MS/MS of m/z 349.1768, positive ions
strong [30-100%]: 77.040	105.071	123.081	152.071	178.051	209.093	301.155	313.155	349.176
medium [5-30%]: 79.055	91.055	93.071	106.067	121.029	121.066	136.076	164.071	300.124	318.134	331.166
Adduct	[M+H]+
Neutral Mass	348.1685
Candidate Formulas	C18H24N2O5 (+2.9 ppm), C12H26F2N2O7 (-3.7 ppm), C15H26ClFN4O2 (-9.5 ppm); 51 CHNOPSFCl formulas within 10 ppm
Formula	C18H24N2O5
Groups	amide, alcohol, benzene ring
Smiles	CNC(=O)c1cccc(OCC(=O)NC2CC(O)C23CCOCC3)c1
Instrument	Bruker timsTOF Pro 2
Collision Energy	stepped 20/40/60 eV
Ccs	175.6
